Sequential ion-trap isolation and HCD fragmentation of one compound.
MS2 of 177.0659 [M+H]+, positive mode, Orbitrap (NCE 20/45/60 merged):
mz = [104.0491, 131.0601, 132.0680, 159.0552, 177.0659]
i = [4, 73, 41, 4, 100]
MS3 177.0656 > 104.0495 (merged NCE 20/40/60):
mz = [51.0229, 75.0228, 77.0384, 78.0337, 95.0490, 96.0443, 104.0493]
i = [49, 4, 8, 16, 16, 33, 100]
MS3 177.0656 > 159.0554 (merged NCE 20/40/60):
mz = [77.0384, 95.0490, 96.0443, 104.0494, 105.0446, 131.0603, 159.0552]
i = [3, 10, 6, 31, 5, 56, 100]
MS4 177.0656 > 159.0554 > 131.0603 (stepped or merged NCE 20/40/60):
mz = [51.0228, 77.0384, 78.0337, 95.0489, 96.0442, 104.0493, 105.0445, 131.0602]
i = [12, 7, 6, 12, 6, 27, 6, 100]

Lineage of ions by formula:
C9H9N2O2+ -(H2O)-> C9H7N2O+ -(CO)-> C8H7N2+
Molecular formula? C9H8N2O2. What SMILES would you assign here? OC(=O)Cc1c[nH]c2cnccc12.
